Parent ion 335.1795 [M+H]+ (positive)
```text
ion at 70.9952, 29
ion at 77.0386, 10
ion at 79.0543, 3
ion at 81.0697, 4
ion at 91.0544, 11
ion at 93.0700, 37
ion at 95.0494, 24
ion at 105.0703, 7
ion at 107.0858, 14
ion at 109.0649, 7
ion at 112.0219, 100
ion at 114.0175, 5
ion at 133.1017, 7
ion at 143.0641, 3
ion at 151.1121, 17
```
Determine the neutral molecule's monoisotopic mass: 334.1715
Neutral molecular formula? C18H26N2O2S
Best-matching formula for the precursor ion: C18H27N2O2S+
Structure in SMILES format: Cc1nc(CN(C)C(=O)CC23CC4CC(CC(O)(C4)C2)C3)cs1
Instrument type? Bruker timsTOF Pro 2
Collision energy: 60 eV
CCS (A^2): 176.4
